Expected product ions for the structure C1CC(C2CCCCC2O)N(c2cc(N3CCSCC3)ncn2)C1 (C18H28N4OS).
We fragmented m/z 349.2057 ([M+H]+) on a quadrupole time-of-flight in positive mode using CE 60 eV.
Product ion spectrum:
79.0548 17
153.0237 16
153.0485 23
175.0984 19
181.0552 30
197.0860 24
209.0860 78
249.1173 100
CCS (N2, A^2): 188.4
